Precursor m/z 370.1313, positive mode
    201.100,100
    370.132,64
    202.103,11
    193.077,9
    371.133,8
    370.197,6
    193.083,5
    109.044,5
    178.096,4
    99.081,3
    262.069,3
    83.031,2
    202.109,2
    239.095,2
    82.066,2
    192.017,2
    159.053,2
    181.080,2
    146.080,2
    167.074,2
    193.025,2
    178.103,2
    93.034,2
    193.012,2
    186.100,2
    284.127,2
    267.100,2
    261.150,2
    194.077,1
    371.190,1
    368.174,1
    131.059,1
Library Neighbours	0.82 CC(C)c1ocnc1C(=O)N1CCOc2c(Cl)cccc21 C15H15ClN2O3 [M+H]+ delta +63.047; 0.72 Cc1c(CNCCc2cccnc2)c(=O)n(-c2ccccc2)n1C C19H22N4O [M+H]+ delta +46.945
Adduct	[M+Na]+
Formula	C16H21N5O2S
Smiles	c1cc(CN(C)C(=O)Nc2nnc(C(C)C)s2)ccc1C(=O)NC
Instrument	Bruker timsTOF Pro 2
Collision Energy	20/40/60 eV combined
Ccs	185.3
